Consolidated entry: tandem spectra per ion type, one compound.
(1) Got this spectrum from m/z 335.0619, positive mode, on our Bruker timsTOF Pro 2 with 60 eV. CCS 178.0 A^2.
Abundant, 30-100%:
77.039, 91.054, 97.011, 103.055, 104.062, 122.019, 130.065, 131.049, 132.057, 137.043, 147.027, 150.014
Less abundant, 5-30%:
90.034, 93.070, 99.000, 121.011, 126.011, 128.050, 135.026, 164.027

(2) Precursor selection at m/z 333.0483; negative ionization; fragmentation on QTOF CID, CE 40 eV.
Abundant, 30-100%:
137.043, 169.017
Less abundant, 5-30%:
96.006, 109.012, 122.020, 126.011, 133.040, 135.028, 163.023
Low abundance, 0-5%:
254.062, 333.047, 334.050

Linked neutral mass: 334.0546 from 335.0619 as [M+H]+; 334.0556 from 333.0483 as [M-H]-
What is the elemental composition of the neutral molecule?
C16H15ClN2O2S
What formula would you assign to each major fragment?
from the [M+H]+ precursor, 147.027 C9H7S+, 137.043 C8H9S+, 122.019 C7H6S+, 97.011 C5H5S+, 77.039 C6H5+
Annotation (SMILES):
c1(Cl)ccc(NC(=O)C2CC2c2ccc(C)s2)cc1C(N)=O
